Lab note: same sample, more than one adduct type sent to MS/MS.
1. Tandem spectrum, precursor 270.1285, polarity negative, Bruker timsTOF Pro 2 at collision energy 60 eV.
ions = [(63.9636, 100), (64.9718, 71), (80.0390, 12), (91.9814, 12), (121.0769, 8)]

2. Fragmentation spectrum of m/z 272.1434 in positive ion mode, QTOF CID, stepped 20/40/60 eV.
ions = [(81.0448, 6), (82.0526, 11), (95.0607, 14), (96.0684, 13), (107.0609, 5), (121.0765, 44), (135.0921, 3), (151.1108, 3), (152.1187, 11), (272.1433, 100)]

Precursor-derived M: 271.1358 from 270.1285 as [M-H]-, 271.1361 from 272.1434 as [M+H]+.
Question: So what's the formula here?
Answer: C12H21N3O2S
Question: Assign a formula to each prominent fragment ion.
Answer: from the [M-H]- precursor, 121.0769 C7H9N2-, 91.9814 CH2NO2S-, 80.0390 C4H4N2-, 64.9718 HO2S-, 63.9636 O2S-
Question: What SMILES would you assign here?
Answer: c1cn2c(n1)CCC(CNS(=O)(=O)CCCC)C2
